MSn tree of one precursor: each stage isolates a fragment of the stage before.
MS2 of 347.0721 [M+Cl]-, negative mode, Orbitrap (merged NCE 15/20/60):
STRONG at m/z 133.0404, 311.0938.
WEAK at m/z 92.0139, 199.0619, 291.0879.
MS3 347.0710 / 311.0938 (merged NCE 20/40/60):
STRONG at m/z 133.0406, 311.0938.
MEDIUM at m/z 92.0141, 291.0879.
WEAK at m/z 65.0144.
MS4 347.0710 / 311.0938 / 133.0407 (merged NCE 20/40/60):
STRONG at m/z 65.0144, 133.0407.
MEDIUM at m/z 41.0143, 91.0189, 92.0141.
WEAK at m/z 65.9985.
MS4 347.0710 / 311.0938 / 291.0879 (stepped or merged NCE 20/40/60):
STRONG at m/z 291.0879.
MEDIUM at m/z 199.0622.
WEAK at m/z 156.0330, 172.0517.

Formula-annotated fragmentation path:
C16H13ClFN4O2-, minus ClH gives C16H12FN4O2-, minus FH gives C16H11N4O2-
What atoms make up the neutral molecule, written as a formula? C16H13FN4O2
Write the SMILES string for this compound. Oc1cccc(Nc2ncc(F)c(Nc3cccc(O)c3)n2)c1
